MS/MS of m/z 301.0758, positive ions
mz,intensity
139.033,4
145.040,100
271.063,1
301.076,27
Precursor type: [M+H]+. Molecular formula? C14H12N4O2S. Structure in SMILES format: O=C(Nc1nc2c(s1)COCC2)c1cccc2cn[nH]c12. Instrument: Bruker timsTOF Pro 2. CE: 20 eV. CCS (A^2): 169.6.
